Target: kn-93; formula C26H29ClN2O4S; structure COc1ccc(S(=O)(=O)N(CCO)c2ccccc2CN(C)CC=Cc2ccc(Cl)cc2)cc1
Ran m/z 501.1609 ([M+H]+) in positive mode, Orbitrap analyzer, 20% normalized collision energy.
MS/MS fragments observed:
132.081[5] <C9H10N+>; 148.076[4] <C9H10NO+>; 149.084[2]; 151.031[100] <C9H8Cl+>; 177.102[7] <C10H13N2O+>; 178.110[5] <C10H14N2O+>; 179.118[12] <C10H15N2O+>; 180.058[18] <C10H11ClN+>; 320.095[3] <C16H18NO4S+>; 349.122[12] <C17H21N2O4S+>; 501.161[99] <C26H30ClN2O4S+>
